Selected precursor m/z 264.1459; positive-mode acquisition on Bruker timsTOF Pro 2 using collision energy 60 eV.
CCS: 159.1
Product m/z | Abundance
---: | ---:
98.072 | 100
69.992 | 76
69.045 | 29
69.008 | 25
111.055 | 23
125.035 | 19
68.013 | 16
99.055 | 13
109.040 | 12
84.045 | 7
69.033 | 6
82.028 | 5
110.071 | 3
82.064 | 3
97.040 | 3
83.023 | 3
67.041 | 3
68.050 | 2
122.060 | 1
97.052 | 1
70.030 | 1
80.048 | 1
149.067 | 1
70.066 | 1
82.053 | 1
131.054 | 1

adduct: [M+H]+
formula: C12H17N5O2
smiles: Cc1nc(C)n(CC(C)C(=O)Nc2cc(C)on2)n1
name: 3-(3,5-dimethyl-1H-1,2,4-triazol-1-yl)-2-methyl-N-(5-methyl-1,2-oxazol-3-yl)propanamide
